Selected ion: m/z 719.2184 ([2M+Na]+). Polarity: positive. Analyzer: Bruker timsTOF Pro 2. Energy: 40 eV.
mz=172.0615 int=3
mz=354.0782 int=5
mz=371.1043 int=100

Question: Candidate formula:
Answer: C17H20N2O4S
Question: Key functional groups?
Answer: amide, methoxy, aniline nitrogen, sulfonamide, benzene ring
Question: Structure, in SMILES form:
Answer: COc1c(C)cc(C)cc1S(=O)(=O)Nc1cccc(C)c1C(N)=O
